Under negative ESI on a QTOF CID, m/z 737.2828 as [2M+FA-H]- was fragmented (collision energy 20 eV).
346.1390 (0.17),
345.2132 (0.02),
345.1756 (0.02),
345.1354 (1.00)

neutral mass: 346.1430
formula: C20H18N4O2
fragments: 345.1354 C20H17N4O2-
